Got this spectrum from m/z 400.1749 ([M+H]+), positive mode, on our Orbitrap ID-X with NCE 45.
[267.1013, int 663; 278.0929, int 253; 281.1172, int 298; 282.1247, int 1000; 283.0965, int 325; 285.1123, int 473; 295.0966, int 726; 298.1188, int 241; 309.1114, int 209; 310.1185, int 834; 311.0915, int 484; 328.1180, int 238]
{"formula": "C22H25NO6", "fragments": "311.0915 C18H15O5+, 310.1185 C19H18O4+, 295.0966 C18H15O4+, 282.1247 C18H18O3+, 267.1013 C17H15O3+", "np_class": "Alkaloids / Tyrosine alkaloids", "smiles": "COc1cc2c(c(OC)c1OC)-c1ccc(OC)c(=O)cc1C(NC(C)=O)CC2", "name": "colchicine", "main_family": "Colchicaceae"}
